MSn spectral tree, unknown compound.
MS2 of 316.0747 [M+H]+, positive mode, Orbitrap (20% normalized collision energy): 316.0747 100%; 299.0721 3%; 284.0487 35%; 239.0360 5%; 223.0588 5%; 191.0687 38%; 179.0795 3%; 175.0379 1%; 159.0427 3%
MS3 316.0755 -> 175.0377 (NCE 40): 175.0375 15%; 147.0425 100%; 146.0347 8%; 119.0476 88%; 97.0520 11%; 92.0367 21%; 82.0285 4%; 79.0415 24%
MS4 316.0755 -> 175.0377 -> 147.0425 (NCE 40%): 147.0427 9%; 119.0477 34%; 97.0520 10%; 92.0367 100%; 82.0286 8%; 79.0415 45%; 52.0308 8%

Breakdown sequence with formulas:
C15H14N3O3S+ -(C7H9OS)-> C8H5N3O2+ -(CO)-> C7H5N3O+
formula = C15H13N3O3S
class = Organoheterocyclic compounds / Benzimidazoles
smiles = COC(=O)Nc1nc2ccc([S+]([O-])c3ccccc3)cc2[nH]1
name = [2-(methoxycarbonylamino)-1H-benzimidazol-5-yl]-oxido-phenylsulfanium
